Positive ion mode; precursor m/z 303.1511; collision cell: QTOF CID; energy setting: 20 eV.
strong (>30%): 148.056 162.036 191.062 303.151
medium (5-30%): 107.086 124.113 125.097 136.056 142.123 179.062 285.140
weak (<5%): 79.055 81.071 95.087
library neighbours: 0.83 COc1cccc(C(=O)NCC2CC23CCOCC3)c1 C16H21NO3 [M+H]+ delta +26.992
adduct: [M+H]+
neutral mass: 302.1431
formula: C17H19FN2O2
fragments: 191.062 C10H8FN2O+, 179.062 C9H8FN2O+, 162.036 C9H5FNO+
smiles: O=C(NCC12CCCC1OCC2)c1cc2c(F)cccc2[nH]1
name: rac-N-{[(3aR,6aR)-hexahydro-2H-cyclopenta[b]furan-3a-yl]methyl}-4-fluoro-1H-indole-2-carboxamide
